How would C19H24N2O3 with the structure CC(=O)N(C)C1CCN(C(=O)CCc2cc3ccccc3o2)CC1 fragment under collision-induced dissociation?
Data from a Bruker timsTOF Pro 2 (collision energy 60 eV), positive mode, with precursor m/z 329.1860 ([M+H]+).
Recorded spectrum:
dominant (30-100%): 131.0500 [C9H7O+]
intermediate (5-30%): 77.0391 [C6H5+], 84.0811 [C5H10N+], 103.0548 [C8H7+]
minor (0-5%): 115.0547 [C9H7+], 117.0706 [C9H9+]
